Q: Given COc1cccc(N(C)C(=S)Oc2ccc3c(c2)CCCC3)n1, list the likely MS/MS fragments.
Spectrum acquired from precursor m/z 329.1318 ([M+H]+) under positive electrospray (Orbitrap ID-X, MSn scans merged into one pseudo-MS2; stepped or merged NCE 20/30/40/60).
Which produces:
65.0259 / 121,
65.0385 / 76,
83.0365 / 99,
91.0541 / 440,
93.0208 / 661,
94.0287 / 83,
95.0491 / 114,
107.0490 / 417,
108.0443 / 130,
115.0541 / 66,
116.0619 / 96,
126.0548 / 999,
128.0619 / 57,
129.0697 / 83,
149.0960 / 246,
159.0915 / 187,
160.1119 / 398,
165.0657 / 283,
181.0429 / 647,
188.1068 / 396
